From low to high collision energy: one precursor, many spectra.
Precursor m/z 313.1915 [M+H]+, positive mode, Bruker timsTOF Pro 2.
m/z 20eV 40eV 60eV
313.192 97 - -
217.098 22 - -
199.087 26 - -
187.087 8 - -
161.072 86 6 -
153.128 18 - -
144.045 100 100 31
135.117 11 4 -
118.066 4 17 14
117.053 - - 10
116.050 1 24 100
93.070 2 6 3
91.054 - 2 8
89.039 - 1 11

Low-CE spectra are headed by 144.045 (C9H6NO+); high-CE spectra are headed by 116.050 (C8H6N+).
Q: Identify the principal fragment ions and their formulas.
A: 217.098 C12H13N2O2+; 199.087 C12H11N2O+; 161.072 C9H9N2O+; 153.128 C10H17O+; 144.045 C9H6NO+; 135.117 C10H15+; 118.066 C8H8N+; 116.050 C8H6N+
Q: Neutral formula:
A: C19H24N2O2
Q: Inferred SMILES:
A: O=C(NC1CCOC2(CCCCC2)C1)c1cccc2[nH]ccc12
